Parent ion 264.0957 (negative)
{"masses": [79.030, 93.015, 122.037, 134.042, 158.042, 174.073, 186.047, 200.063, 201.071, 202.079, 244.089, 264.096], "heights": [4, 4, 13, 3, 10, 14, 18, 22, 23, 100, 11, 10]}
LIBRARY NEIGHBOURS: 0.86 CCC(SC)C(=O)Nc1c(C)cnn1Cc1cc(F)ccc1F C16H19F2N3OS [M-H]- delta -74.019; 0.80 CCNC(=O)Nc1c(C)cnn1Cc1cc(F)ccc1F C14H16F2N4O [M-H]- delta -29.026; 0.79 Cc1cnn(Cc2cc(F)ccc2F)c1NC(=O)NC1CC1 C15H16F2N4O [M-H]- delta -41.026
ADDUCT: [M-H]-
FORMULA: C13H13F2N3O
PRECURSOR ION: C13H12F2N3O-
FRAGMENTS: 202.079 C11H9FN3-, 200.063 C11H7FN3-, 186.047 C10H5FN3-, 174.073 C11H9FN-, 122.037 C5H4N3O-
SMILES: CC(=O)Nc1c(C)cnn1Cc1cc(F)ccc1F
NAME: N-{1-[(2,5-difluorophenyl)methyl]-4-methyl-1H-pyrazol-5-yl}acetamide
INSTRUMENT: Bruker timsTOF Pro 2
COLLISION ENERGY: 20/40/60 eV combined
CCS: 157.2
